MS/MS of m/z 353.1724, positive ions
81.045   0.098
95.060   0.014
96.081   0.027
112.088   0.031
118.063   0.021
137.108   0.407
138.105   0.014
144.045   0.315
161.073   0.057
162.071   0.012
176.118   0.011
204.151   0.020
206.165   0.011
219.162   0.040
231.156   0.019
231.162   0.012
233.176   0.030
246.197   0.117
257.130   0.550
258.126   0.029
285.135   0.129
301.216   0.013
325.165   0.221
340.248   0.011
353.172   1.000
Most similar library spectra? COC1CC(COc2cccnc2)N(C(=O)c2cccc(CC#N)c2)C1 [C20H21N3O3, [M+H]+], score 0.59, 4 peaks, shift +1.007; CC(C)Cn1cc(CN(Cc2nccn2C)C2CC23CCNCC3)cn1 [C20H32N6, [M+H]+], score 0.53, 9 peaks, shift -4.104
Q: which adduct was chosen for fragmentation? [M+H]+
Uncharged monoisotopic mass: 352.1648
Candidate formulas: C18H20N6O2 (+1.0 ppm), C18H28N2OS2 (+2.3 ppm), C16H30FO3PS (+4.0 ppm); 60 CHNOPSFCl formulas within 10 ppm
Top-ranked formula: C18H20N6O2
Assign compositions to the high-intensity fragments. 285.135 C15H17N4O2+; 144.045 C9H6NO+; 137.108 C8H13N2+
Translate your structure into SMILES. O=C(NC1CC(Cn2ccnc2)CC1O)c1ccc(-n2ccnn2)cc1
Instrument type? Bruker timsTOF Pro 2
CE: 20 eV
Collision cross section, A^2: 194.2
